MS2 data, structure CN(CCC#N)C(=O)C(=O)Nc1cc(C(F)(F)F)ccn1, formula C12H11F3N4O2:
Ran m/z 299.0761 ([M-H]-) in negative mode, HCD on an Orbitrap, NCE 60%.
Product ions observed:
41.9981:34[CNO-] 52.0188:47[C3H2N-] 64.0187:24[C4H2N-] 114.0156:20 118.0293:32 134.0218:144 136.0398:35 141.0265:38[C6H3F2N2-] 155.0421:48[C7H5F2N2-] 161.0326:999[C6H4F3N2-] 162.0277:46 175.0482:121[C7H6F3N2-]
